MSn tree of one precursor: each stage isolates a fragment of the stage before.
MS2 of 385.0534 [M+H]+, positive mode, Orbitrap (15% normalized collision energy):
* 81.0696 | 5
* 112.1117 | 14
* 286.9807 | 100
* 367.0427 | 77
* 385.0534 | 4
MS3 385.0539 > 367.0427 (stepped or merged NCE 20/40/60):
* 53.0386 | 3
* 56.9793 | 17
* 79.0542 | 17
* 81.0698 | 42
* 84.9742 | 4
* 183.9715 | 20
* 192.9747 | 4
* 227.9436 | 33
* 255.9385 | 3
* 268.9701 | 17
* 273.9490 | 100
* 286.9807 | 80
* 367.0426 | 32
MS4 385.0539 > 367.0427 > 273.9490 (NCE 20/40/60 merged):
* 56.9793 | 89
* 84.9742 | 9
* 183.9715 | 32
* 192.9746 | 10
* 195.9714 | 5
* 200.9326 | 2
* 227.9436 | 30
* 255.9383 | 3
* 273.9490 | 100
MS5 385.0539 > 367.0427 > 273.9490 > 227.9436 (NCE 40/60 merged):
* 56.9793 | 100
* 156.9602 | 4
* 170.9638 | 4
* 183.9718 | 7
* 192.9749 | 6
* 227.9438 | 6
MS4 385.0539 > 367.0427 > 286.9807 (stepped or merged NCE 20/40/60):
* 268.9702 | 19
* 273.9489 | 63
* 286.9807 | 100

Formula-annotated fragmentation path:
C17H19Cl2N2O2S+ -(H2O)-> C17H17Cl2N2OS+ -(C6H8)-> C11H9Cl2N2OS+
Deduce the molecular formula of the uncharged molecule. C17H18Cl2N2O2S. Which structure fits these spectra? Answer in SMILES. CN(CC1(O)CCCC1)C(=O)c1csc(-c2ccc(Cl)cc2Cl)n1.
